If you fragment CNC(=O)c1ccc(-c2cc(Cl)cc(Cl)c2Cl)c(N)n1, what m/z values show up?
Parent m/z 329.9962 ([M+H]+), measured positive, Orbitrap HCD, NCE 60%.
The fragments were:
mass/charge I(rel)
174.0110 3
201.0219 3
207.9722 5
208.9800 9
216.9380 3
235.9910 100
243.9489 4
270.9601 7
